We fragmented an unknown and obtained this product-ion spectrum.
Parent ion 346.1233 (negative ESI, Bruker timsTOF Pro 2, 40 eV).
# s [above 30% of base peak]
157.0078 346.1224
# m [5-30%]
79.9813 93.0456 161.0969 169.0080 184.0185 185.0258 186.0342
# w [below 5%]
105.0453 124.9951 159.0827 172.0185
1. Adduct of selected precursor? [M-H]-
2. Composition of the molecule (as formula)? C17H21N3O3S
3. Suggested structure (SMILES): c1ccccc1C1(CNc2ncccc2S(N)(=O)=O)CCOCC1
